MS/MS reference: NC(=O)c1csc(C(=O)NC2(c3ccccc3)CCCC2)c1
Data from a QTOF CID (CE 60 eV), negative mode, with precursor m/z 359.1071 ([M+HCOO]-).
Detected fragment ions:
strong (>30%): 126.0014 [C5H4NOS-] 82.9968 [C4H3S-]
medium (5-30%): 126.0090
CCS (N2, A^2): 184.4
